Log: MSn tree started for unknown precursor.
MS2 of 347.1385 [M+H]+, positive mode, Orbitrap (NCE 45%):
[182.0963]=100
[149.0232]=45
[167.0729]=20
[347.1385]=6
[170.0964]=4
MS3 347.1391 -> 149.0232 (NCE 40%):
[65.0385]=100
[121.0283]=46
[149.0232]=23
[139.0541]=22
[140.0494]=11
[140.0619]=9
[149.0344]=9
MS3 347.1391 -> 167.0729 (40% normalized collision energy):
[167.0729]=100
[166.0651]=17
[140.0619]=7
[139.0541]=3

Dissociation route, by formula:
C21H19N2O3+ -(C13H14N2)-> C8H5O3+
C21H19N2O3+ -(C9H10NO3)-> C12H9N+
Formula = C21H18N2O3
Name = N-{[2-(3-METHYLPHENYL)PYRIDIN-3-YL]METHYL}-2H-1,3-BENZODIOXOLE-5-CARBOXAMIDE
Smiles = Cc1cccc(-c2ncccc2CNC(=O)c2ccc3c(c2)OCO3)c1
